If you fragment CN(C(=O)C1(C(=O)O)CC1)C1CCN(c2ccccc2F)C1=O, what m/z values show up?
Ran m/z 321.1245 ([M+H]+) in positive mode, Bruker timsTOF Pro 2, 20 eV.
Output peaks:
n	Peak m/z	Relative intensity	assignment
1	209.1092	100	C11H14FN2O+
2	303.1147	61	C16H16FN2O3+
3	321.1246	14	C16H18FN2O4+
4	235.0877	8	C12H12FN2O2+
5	207.0929	8	C11H12FN2O+
6	97.0288	5	C5H5O2+
7	113.0241	5
8	181.1147	4	C10H14FN2+
9	124.0567	3	C7H7FN+
10	259.1241	2	C15H16FN2O+
Ion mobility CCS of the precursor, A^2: 168.5
